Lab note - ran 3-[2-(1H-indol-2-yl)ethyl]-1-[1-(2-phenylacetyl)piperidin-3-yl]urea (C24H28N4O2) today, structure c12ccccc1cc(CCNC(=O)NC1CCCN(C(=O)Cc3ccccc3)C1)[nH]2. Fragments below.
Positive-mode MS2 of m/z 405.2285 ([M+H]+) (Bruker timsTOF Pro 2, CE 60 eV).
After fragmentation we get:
{"peaks": [[84.0813, 65, "C5H10N+"], [91.0547, 35, "C7H7+"], [115.0543, 5, "C9H7+"], [117.0575, 6, "C8H7N+"], [117.0704, 12], [127.0547, 7, "C10H7+"], [127.0869, 15, "C6H11N2O+"], [132.0812, 22, "C9H10N+"], [143.0734, 12, "C10H9N+"], [144.0810, 100, "C10H10N+"], [202.1228, 4, "C13H16NO+"]]}
CCS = 189.4
